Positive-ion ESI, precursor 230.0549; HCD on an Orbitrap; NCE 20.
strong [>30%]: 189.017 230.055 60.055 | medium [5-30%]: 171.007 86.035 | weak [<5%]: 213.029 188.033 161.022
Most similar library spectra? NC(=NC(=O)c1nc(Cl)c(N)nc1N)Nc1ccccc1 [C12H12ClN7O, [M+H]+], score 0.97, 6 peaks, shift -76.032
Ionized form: [M+H]+
Formula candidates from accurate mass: C6H8ClN7O (-1.1 ppm), C7H11F3NO2P (-1.4 ppm), C11H10ClF2N (+2.8 ppm), C9H9F2N3S (-3.9 ppm); 9 CHNOPSFCl formulas within 5 ppm
Proposed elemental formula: C6H8ClN7O
Which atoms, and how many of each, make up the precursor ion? C6H9ClN7O+
What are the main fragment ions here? 171.007 C5H4ClN4O+, 86.035 C2H4N3O+, 60.055 CH6N3+
Can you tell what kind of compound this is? Pyrazines
Which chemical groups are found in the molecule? guanidine; aryl chloride
Common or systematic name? Amiloride
Molecular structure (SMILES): NC(N)=NC(=O)c1nc(Cl)c(N)nc1N
